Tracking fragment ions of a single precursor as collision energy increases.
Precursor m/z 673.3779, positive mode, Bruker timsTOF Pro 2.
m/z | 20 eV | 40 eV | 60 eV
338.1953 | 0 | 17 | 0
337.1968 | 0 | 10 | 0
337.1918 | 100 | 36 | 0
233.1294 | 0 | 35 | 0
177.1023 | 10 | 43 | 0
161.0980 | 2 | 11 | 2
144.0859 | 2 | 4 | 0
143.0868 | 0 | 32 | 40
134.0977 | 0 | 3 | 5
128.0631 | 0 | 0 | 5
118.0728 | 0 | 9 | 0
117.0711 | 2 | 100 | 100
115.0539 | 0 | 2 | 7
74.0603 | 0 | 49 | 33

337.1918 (C21H25N2O2+) rules the low-energy spectrum, and 117.0711 (C9H9+) rules the high-energy one.
{"adduct": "[2M+H]+", "formula": "C21H24N2O2", "smiles": "C1C(NC(=O)NCC2Cc3ccccc32)CCOC1c1ccccc1", "name": "3-({bicyclo[4.2.0]octa-1,3,5-trien-7-yl}methyl)-1-(2-phenyloxan-4-yl)urea"}
